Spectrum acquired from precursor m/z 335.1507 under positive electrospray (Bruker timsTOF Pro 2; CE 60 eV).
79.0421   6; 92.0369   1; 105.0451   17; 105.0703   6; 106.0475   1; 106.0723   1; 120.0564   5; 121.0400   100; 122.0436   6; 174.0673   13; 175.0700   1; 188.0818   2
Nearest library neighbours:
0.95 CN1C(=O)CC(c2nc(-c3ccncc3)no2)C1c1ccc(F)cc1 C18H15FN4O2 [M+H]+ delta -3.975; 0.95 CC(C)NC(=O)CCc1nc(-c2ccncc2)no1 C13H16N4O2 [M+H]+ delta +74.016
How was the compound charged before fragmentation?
[M+H]+
Composition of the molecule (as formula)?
C19H18N4O2
Identify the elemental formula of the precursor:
C19H19N4O2+
Assign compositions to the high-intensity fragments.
174.0673 C9H8N3O+, 121.0400 C6H5N2O+, 120.0564 C6H6N3+, 105.0703 C8H9+, 79.0421 C5H5N+
What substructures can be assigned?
lactam; benzene ring; pyridine
Tentative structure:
Cc1ccc(CN2CC(c3nc(-c4ccncc4)no3)CC2=O)cc1
